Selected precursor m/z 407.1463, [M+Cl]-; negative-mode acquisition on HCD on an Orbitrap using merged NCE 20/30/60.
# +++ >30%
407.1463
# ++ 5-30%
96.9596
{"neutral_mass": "372.1773", "candidate_formulas": "C17H23F3N4O2 (-1.1 ppm), C14H30ClFN4O2S (+1.9 ppm), C20H22F2N4O (+2.0 ppm), C10H23F3N10S (-2.9 ppm), C10H20F4N10O (+3.0 ppm); 37 CHNOPSFCl formulas within 5 ppm", "formula": "C17H23F3N4O2"}
